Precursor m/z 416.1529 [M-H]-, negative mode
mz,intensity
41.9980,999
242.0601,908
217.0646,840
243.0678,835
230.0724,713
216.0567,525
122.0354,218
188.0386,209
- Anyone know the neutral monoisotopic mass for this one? 417.1601
- Which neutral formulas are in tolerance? C23H20FN5O2 (+0.2 ppm), C15H30ClF2N5S2 (+0.6 ppm), C16H30Cl2FN3O4 (+1.0 ppm), C26H27NS2 (+4.0 ppm); 70 CHNOPSFCl formulas within 5 ppm
- Molecular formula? C23H20FN5O2
- Assign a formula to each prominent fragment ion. 41.9980 CNO-
- Is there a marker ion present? 41.9980 = cyanate
- What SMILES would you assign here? c1cc(-c2nc(-c3cn(CC(=O)Nc4ccc5c(c4)CCC5)c(C)n3)no2)ccc1F
- Instrument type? Orbitrap ID-X
- Collision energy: NCE 45
